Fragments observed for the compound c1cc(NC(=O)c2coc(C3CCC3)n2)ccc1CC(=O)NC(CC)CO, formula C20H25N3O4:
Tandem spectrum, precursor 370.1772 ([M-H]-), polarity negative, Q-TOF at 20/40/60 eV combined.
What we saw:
{"productMz": [114.0561, 129.0584, 136.0280, 227.0826, 255.1139, 342.1460, 370.1771],
 "relInt": [3, 4, 23, 12, 20, 26, 100],
 "ion": ["C5H8NO2-", "C9H7N-", "C6H4N2O2-", "C13H11N2O2-", "C15H15N2O2-", "C18H20N3O4-", "C20H24N3O4-"]}
Ion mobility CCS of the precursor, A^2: 201.7
